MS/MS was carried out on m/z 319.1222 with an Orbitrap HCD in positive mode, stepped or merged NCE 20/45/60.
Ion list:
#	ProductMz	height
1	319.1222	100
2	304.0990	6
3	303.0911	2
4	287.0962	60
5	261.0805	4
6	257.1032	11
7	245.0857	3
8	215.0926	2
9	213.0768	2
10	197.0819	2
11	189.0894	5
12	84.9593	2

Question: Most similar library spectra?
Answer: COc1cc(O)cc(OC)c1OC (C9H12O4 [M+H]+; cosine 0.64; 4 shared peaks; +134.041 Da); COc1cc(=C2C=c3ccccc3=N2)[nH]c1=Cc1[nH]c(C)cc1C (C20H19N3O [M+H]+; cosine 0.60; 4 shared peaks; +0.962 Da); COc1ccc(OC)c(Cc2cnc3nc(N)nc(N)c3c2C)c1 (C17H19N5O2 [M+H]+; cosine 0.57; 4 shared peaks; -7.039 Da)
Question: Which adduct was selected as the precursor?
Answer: [M+H]+
Question: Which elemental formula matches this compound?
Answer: C15H18N4O2S
Question: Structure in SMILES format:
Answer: COc1ccc(NC(C)=O)cc1Nc1nc(SC)ncc1C
